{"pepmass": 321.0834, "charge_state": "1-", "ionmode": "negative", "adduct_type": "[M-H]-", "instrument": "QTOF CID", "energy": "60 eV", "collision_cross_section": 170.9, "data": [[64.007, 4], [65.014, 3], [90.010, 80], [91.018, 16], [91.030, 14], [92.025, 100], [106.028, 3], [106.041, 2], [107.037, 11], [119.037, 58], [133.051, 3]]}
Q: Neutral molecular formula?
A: C14H15FN4O2S
Q: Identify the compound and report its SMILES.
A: CCn1ncc(C#N)c1NS(=O)(=O)Cc1ccc(C)c(F)c1
